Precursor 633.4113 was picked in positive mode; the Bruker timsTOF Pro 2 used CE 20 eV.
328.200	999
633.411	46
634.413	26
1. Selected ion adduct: [2M+Na]+
2. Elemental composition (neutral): C17H27N3O2
3. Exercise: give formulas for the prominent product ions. 328.200 C17H27N3NaO2+
